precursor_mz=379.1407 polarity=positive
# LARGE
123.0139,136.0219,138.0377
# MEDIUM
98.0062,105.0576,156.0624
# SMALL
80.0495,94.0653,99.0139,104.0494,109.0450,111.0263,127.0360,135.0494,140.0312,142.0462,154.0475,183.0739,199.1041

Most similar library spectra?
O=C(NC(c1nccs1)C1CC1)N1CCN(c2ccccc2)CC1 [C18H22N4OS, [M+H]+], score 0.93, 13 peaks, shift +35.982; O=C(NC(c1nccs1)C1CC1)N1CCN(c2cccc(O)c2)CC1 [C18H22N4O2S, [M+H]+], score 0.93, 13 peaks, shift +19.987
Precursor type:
[M+H]+
Which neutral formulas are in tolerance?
C20H24ClFN2S (+0.4 ppm), C18H20F2N4OS (+2.2 ppm), C21H19FN4S (+5.2 ppm); 127 CHNOPSFCl formulas within 10 ppm
Formula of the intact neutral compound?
C18H20F2N4OS
MS2 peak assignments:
156.0624 C8H8F2N+; 138.0377 C7H8NS+; 136.0219 C7H6NS+; 99.0139 C4H5NS+; 98.0062 C4H4NS+
Can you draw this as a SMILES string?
O=C(NC(c1nccs1)C1CC1)N1CCN(c2cc(F)ccc2F)CC1
What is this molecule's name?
N-[cyclopropyl(1,3-thiazol-2-yl)methyl]-4-(2,5-difluorophenyl)piperazine-1-carboxamide
MS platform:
Bruker timsTOF Pro 2
Collision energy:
60 eV
CCS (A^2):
191.5
